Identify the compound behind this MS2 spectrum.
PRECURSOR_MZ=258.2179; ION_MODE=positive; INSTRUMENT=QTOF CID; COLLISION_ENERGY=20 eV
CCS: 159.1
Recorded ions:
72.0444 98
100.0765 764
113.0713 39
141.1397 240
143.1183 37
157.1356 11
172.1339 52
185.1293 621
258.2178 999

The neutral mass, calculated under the [M+H]+ assumption, is 258.2179 - 1.0073 = 257.2106 Da.
Searching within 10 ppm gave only C13H27N3O2 (+1.2 ppm, RDBE 2), so the assignment is unambiguous.
Diagnostic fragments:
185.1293 C9H17N2O2+, loss of diethylamine (C4H11N)
143.1183 C7H15N2O+, loss of C6H13NO
141.1397 C8H17N2+, loss of C5H11NO2
113.0713 C5H9N2O+, loss of C8H19NO
100.0765 C5H10NO+, loss of C8H18N2O
72.0444 C3H6NO+, loss of C10H22N2O
Portions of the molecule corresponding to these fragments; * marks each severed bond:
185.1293 *C(=O)N1CCN(C(CC)CO)CC1
141.1397 *CC(CC)N1CCN(*)CC1
100.0765 *C(=O)N(CC)CC
The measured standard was N,N-diethyl-4-(1-hydroxybutan-2-yl)piperazine-1-carboxamide (C13H27N3O2), SMILES CCC(CO)N1CCN(C(=O)N(CC)CC)CC1.
